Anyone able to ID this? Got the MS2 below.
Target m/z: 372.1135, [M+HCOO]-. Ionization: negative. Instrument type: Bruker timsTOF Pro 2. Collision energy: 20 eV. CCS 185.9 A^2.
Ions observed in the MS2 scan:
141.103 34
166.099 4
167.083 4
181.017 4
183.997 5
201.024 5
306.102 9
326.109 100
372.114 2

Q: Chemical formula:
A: C15H19ClFN3O2
Q: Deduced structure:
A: CNC(=O)C1CCCC1NC(=O)NCc1ccc(Cl)cc1F
